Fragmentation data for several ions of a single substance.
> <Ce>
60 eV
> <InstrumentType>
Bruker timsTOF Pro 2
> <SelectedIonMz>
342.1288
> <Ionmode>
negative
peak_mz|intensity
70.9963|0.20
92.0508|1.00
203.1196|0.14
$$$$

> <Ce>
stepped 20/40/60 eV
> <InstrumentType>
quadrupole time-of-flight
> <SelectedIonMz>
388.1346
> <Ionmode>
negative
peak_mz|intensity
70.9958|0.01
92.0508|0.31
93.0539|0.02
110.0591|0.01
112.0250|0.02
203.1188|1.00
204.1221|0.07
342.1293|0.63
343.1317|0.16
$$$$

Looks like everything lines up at 343.1361 from 342.1288 as [M-H]-; 343.1364 from 388.1346 as [M+HCOO]- neutral.
{"formula": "C18H21N3O2S", "fragments": "from the [M-H]- precursor, 203.1196 C12H15N2O-; 92.0508 C6H6N-", "smiles": "Cc1nc(CC(=O)N2CCC(C(=O)Nc3ccccc3)CC2)cs1"}
